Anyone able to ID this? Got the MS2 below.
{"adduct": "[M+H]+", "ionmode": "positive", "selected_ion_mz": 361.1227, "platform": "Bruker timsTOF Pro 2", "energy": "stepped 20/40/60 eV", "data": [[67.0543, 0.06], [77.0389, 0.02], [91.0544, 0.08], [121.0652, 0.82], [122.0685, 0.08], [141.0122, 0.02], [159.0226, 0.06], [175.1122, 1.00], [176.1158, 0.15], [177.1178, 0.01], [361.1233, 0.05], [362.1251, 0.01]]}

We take [M+H]+, so the intact neutral weighs 361.1227 - 1.0073 = 360.1154 Da.
Even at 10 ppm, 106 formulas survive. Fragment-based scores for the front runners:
C13H15F3N6O3 -1.0 ppm, 99%
C11H20N8O2S2 +1.0 ppm, 99%
C18H20N2O4S +2.9 ppm, 99%
Tie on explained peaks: C18H20N2O4S vs C13H15F3N6O3. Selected C18H20N2O4S at +2.9 ppm, RDBE 10.
Fragment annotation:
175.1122 C12H15O+, loss of C6H6N2O3S
159.0226 C5H7N2O2S+, loss of C13H14O2
121.0652 C8H9O+, loss of C10H12N2O3S
91.0544 C7H7+, loss of C11H14N2O4S
67.0543 C5H7+, loss of C13H14N2O4S
Cleavage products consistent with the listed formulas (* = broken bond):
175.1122 *C1(c2cccc(OC)c2)CCCC1
159.0226 *NCc1nc(C(=O)O)cs1
67.0543 *C1(*)CCCC1
Compound: n1c(C(=O)O)csc1CNC(=O)C1(c2cccc(OC)c2)CCCC1; Formula: C18H20N2O4S
